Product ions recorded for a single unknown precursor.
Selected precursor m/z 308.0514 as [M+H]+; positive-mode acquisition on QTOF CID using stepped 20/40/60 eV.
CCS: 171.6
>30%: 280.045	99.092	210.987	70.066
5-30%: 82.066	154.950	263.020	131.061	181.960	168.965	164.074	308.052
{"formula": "C12H14BrN5", "smiles": "Brc1ccc(-c2nnn(CC3CCNC3)n2)cc1"}
